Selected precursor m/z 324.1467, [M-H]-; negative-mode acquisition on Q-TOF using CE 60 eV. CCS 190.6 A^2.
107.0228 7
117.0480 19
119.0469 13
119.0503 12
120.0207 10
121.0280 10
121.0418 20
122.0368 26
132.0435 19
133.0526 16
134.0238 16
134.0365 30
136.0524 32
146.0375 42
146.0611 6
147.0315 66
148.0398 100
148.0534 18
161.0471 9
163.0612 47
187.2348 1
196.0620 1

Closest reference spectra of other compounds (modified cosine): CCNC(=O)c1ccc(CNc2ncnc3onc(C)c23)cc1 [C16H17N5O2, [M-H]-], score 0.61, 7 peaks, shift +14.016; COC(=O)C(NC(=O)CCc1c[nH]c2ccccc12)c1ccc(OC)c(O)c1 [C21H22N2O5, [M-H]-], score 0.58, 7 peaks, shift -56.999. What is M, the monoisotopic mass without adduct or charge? 325.1539. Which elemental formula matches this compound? C17H19N5O2. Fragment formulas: 163.0612 C7H7N4O-; 147.0315 C6H3N4O-; 146.0375 C7H4N3O-; 136.0524 C6H6N3O-; 134.0365 C6H4N3O-. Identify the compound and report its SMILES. Cc1cccc(NC(=O)CN(C)c2ncnc3onc(C)c23)c1C.
